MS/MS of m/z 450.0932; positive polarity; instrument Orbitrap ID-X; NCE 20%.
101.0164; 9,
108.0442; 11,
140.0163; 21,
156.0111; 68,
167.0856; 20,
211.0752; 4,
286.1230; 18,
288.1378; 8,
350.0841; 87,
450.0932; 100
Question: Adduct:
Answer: [M+H]+
Question: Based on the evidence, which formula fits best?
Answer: C23H19N3O3S2
Question: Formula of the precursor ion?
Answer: C23H20N3O3S2+
Question: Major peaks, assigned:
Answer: 350.0841 C20H16NO3S+; 288.1378 C20H18NO+; 286.1230 C20H16NO+; 167.0856 C13H11+; 156.0111 C6H6NO2S+; 140.0163 C6H6NOS+; 101.0164 C3H5N2S+
Question: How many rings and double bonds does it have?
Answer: 16
Question: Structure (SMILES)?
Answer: O=C(Nc1ccc(S(=O)(=O)Nc2nccs2)cc1)C(c1ccccc1)c1ccccc1
